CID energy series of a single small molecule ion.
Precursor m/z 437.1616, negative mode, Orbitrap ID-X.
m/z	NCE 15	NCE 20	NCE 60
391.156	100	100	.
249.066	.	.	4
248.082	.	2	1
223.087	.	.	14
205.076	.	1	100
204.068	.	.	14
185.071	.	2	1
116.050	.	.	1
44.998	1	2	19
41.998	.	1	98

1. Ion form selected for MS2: [M+HCOO]-
2. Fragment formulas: 391.156 C25H19N4O-; 41.998 CNO-
3. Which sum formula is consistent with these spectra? C25H20N4O
4. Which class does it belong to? Quinolines and derivatives / Quinoline carboxamides
5. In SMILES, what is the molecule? O=C(NCCc1c[nH]c2ccccc12)c1cc(-c2cccnc2)nc2ccccc12
